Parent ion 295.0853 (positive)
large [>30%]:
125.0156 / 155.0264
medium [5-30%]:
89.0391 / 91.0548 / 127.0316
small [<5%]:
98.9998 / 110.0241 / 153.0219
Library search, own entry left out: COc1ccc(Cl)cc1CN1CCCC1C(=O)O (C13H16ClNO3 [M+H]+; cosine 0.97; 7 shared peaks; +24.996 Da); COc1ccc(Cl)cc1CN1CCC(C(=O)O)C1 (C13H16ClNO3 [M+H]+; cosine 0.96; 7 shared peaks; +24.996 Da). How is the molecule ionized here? [M+H]+. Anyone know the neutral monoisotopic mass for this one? 294.0771. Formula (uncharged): C14H15ClN2O3. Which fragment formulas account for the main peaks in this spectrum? 155.0264 C8H8ClO+; 127.0316 C7H8Cl+; 125.0156 C7H6Cl+; 110.0241 C5H4NO2+; 98.9998 C5H4Cl+; 91.0548 C7H7+; 89.0391 C7H5+. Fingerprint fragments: 125.0156 = chlorobenzyl; 91.0548 = benzyl/tropylium. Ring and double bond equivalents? 8. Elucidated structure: COc1ccc(Cl)cc1CN(C)C(=O)c1cc(C)no1. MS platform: Bruker timsTOF Pro 2. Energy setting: 40 eV. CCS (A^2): 165.3.
